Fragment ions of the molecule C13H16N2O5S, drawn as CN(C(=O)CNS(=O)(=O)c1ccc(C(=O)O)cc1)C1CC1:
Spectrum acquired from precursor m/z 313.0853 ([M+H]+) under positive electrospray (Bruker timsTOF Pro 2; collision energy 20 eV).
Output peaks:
High (30-100%) at m/z 214.0178, 184.9910, 72.0816, 313.0865.
Mid (5-30%) at m/z 121.0302, 295.0738, 98.0607, 168.9966.
Low (0-5%) at m/z 267.0805, 149.0363.
CCS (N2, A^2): 172.6
